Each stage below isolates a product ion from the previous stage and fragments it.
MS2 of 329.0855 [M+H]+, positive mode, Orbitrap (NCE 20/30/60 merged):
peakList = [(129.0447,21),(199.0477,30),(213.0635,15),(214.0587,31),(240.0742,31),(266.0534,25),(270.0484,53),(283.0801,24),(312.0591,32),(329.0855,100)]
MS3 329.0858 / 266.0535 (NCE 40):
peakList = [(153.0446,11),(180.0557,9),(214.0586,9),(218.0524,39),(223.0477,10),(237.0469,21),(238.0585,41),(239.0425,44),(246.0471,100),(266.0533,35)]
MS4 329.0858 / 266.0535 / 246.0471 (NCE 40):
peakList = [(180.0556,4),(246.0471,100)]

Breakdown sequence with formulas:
C13H12F3N4O3+, minus CH5NO2 gives C12H7F3N3O+, minus FH gives C12H6F2N3O+
1. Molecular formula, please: C13H11F3N4O3
2. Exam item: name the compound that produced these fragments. 3-carbamoyl-2-{[2-(trifluoromethyl)quinazolin-4-yl]amino}propanoic acid
3. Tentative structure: NC(=O)CC(Nc1nc(C(F)(F)F)nc2ccccc12)C(=O)O
